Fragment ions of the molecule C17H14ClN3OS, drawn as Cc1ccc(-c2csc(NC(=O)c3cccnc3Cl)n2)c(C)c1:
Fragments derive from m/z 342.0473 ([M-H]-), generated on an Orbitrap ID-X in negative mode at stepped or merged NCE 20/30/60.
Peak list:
(111.995,0.14)
(161.042,0.15)
(179.996,0.06)
(342.047,1.00)
